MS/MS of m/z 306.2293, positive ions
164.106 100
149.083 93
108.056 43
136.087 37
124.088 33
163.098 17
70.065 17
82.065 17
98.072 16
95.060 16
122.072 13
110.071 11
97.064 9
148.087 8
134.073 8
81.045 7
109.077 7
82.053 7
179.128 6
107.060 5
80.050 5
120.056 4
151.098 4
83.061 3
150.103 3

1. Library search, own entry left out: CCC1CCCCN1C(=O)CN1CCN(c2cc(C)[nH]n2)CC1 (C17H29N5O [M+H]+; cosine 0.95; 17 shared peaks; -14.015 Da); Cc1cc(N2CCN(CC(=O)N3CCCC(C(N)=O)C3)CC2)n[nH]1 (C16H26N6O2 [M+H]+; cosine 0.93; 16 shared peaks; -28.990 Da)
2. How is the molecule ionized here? [M+H]+
3. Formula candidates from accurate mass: C16H27N5O (+1.5 ppm), C14H32N3O2P (-3.9 ppm), C15H31NO5 (+5.9 ppm); 7 CHNOPSFCl formulas within 10 ppm
4. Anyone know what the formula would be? C16H27N5O
5. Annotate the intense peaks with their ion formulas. 149.083 C7H9N4+; 136.087 C7H10N3+; 108.056 C5H6N3+
6. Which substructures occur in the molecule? amide, tertiary amine, piperidine, piperazine, pyrazole
7. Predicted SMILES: C1CC(C)CN(C(=O)CN2CCN(c3cc(C)[nH]n3)CC2)C1
8. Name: 2-[4-(5-methyl-1H-pyrazol-3-yl)piperazin-1-yl]-1-(3-methylpiperidin-1-yl)ethan-1-one
9. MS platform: Bruker timsTOF Pro 2
10. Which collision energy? 60 eV
11. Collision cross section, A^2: 180.7
